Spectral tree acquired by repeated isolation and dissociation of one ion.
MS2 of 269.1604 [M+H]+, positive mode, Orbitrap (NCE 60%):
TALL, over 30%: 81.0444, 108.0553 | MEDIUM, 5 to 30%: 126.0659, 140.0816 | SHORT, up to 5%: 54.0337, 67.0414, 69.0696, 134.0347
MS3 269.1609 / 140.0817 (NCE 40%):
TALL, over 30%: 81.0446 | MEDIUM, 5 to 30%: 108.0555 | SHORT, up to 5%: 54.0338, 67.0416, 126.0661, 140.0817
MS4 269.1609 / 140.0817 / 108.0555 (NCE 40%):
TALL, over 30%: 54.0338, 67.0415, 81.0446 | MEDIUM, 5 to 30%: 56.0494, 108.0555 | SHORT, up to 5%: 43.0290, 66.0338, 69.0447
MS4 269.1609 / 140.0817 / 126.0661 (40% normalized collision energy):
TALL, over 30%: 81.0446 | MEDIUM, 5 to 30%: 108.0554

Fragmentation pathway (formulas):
C12H21N4O3+, minus C6H11NO2 gives C6H10N3O+, minus CH4O gives C5H6N3+
C12H21N4O3+, minus C6H11NO2 gives C6H10N3O+, minus CH2 gives C5H8N3O+
Formula: C12H20N4O3
Smiles: COCc1ccnc(NC(=O)NC(CO)C(C)C)n1
